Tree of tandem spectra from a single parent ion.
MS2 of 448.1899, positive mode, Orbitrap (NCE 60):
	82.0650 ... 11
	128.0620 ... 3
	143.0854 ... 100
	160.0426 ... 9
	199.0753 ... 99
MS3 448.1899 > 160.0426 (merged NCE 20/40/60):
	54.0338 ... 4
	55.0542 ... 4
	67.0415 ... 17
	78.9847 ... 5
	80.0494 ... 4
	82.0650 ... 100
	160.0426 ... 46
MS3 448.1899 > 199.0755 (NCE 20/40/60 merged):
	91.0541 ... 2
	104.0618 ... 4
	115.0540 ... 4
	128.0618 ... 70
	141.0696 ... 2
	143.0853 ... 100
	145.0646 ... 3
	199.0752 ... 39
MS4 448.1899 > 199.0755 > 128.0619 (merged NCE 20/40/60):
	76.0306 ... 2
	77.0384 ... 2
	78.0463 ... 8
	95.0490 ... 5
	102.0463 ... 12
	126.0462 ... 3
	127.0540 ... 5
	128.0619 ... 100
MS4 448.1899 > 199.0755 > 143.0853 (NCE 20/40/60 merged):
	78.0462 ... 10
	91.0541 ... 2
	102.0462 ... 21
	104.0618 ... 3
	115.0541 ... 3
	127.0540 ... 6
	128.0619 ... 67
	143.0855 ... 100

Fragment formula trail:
C22H30N3O5S+ -(C16H20N2O3)-> C6H10NO2S+
C22H30N3O5S+ -(C9H19N3O3S)-> C13H11O2+ -(C3H3O2)-> C10H8+
C22H30N3O5S+ -(C9H19N3O3S)-> C13H11O2+ -(C2O2)-> C11H11+
{"adduct": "[M+H]+", "formula": "C22H29N3O5S", "smiles": "C1C(CN(CC(=O)NC)C(=O)c2ccc(-c3ccc(CC)cc3)o2)CCN1S(C)(=O)=O"}
